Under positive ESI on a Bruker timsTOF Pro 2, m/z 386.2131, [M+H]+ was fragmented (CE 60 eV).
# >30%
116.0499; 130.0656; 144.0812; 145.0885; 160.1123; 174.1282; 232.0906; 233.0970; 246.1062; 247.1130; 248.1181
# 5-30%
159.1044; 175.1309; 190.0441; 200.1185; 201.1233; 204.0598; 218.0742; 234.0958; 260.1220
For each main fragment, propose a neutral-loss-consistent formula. 260.1220 C14H18N3S+, 247.1130 C13H17N3S+, 246.1062 C13H16N3S+, 233.0970 C12H15N3S+, 232.0906 C12H14N3S+, 204.0598 C10H10N3S+, 200.1185 C12H14N3+, 190.0441 C9H8N3S+
Calculated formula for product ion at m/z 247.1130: C13H17N3S+
Neutral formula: C19H27N7S
Note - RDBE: 10
Connectivity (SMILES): CC(C)(C)c1ccc(-c2nnc(SCc3nnnn3CCCC)n2C)cc1
